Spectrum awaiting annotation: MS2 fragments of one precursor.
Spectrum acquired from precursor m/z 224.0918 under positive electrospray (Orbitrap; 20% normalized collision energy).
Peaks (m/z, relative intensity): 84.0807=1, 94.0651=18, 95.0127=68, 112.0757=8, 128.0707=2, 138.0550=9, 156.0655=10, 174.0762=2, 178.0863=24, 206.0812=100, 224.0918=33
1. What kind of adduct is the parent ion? [M+H]+
2. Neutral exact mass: 223.0845
3. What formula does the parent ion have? C11H14NO4+
4. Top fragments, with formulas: 206.0812 C11H12NO3+, 178.0863 C10H12NO2+, 156.0655 C7H10NO3+, 138.0550 C7H8NO2+, 112.0757 C6H10NO+, 95.0127 C5H3O2+, 94.0651 C6H8N+
5. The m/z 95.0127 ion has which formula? C5H3O2+
6. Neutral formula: C11H13NO4
7. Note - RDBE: 6
8. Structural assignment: O=C(O)C1CCCN(C(=O)c2ccco2)C1
